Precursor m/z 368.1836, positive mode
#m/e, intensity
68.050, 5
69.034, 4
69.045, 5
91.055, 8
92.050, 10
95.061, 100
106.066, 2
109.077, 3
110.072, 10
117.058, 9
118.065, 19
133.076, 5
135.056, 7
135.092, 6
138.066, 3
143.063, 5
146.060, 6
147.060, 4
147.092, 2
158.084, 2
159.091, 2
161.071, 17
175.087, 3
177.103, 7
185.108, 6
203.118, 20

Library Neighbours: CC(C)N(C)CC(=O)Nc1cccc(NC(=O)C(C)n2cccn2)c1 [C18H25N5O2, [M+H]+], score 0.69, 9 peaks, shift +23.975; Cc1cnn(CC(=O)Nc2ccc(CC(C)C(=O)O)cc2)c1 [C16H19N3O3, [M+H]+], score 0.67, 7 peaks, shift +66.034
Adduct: [M+H]+
Neutral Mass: 367.1757
Candidate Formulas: C16H30ClNO6 (+0.4 ppm), C16H34NO2PS2 (-1.5 ppm), C18H21N7O2 (+1.8 ppm), C16H26N5O3P (-2.7 ppm), C15H31ClN3O3P (-7.7 ppm); 55 CHNOPSFCl formulas within 10 ppm
Formula: C18H21N7O2
Fragments: 203.118 C12H15N2O+, 177.103 C10H13N2O+, 161.071 C9H9N2O+, 118.065 C8H8N+, 117.058 C8H7N+, 110.072 C5H8N3+, 95.061 C5H7N2+, 92.050 C6H6N+
Smiles: CC(C(=O)Nc1cccc(NC(=O)CCCn2cncn2)c1)n1cccn1
Name: N-{3-[2-(1H-pyrazol-1-yl)propanamido]phenyl}-4-(1H-1,2,4-triazol-1-yl)butanamide
Instrument: Bruker timsTOF Pro 2
Collision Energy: 60 eV
Ccs: 183.1
